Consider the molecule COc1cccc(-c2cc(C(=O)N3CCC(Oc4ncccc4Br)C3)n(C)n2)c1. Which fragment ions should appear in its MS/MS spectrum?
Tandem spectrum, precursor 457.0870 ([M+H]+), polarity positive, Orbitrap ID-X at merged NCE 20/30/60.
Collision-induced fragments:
215.0814 1.00
146.0597 0.37
284.1396 0.32
457.0868 0.19
187.0863 0.17
173.9548 0.13
96.0441 0.10
68.0493 0.03
